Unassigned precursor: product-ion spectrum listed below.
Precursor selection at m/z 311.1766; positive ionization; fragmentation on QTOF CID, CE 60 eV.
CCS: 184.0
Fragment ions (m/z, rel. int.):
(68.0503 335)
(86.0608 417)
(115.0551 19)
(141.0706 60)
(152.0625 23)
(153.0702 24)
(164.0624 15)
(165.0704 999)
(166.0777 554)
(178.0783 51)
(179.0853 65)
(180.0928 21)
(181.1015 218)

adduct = [M+H]+
formula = C19H22N2O2
smiles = Cc1cccc(-c2cccc(CNC(=O)C3CC(O)CN3)c2)c1
